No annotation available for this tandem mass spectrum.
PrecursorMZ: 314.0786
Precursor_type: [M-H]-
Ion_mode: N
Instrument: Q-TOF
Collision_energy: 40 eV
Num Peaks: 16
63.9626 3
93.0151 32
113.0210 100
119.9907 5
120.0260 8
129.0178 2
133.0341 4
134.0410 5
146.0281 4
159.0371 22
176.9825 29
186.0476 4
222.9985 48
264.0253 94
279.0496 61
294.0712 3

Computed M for [M-H]-: 314.0786 + 1.0073 = 315.0859
Got 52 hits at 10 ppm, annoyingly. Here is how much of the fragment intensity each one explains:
C14H19FNO2PS +0.2 ppm, 100%
C13H15F2N3O2S +1.8 ppm, 100%
C16H14FN3OS +5.4 ppm, 99%
Rather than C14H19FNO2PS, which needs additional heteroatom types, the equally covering C13H15F2N3O2S is selected (+1.8 ppm, RDBE 7).
Assigned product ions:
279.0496 C12H10FN3O2S-, loss of CH4F
264.0253 C11H7FN3O2S-, loss of C2H7F
176.9825 C6H3F2O2S-, loss of C7H11N3
113.0210 C6H3F2-, loss of C7H11N3O2S
93.0151 C6H2F-, loss of C7H12FN3O2S
In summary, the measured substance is CC(C)c1nn(C)cc1NS(=O)(=O)c1ccc(F)cc1F, of composition C13H15F2N3O2S.
